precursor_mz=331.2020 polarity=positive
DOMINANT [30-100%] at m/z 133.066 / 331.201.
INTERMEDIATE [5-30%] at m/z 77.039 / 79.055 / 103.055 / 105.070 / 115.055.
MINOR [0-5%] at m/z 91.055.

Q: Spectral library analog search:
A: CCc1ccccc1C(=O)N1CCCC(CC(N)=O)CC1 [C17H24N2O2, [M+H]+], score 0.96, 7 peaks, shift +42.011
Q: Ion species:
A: [M+H]+
Q: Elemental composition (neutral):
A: C19H26N2O3
Q: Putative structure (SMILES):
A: CCc1ccccc1C(=O)N1CCC(C2OCCC2C(N)=O)CC1
Q: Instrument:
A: Bruker timsTOF Pro 2
Q: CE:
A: 20/40/60 eV combined
Q: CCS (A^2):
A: 180.3
